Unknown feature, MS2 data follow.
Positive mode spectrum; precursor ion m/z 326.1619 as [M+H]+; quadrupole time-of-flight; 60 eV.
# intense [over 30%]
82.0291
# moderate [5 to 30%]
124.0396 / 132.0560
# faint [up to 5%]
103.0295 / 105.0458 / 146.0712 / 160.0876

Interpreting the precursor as [M+H]+ gives M = 326.1619 - 1.0073, i.e. 325.1546 Da.
Formula: C17H19N5O2, +2.3 ppm, RDBE 11 (one of 31 candidates at 10 ppm).
The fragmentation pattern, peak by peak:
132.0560 C7H6N3+, loss of C10H14N2O2
124.0396 C6H6NO2+, loss of C11H14N4
82.0291 C4H4NO+, loss of C13H16N4O
Candidate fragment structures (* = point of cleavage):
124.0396 *C(=O)c1c(C)noc1C
These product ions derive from Cc1noc(C)c1C(=O)N1CCCN(c2ncccc2C#N)CC1, molecular formula C17H19N5O2.
Alternative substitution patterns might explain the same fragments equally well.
